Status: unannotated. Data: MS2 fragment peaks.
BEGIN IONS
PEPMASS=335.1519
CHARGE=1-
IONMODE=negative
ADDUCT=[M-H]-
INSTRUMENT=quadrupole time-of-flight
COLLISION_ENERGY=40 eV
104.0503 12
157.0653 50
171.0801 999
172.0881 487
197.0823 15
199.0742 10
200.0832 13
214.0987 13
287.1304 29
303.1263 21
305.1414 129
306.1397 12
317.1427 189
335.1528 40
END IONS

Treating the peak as [M-H]- leaves a neutral of 335.1519 + 1.0073 = 336.1592 Da.
Even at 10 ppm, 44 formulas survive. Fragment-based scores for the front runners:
C19H20N4O2 +1.6 ppm, 99%
C16H21FN4O3 -1.8 ppm, 99%
C9H18F2N10O2 +2.8 ppm, 99%
C11H24N6O4S +3.6 ppm, 99%
Result: C19H20N4O2 (+1.6 ppm, RDBE 12). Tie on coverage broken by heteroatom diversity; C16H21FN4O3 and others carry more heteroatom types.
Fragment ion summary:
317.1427 C19H17N4O-, loss of water (H2O)
305.1414 C18H17N4O-, loss of formaldehyde (CH2O)
172.0881 C10H10N3-, loss of C9H9NO2
Note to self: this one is CCc1nc(-c2ccc(C(=O)NC(CO)c3ccccc3)cc2)n[nH]1, C19H20N4O2.
Stereochemistry: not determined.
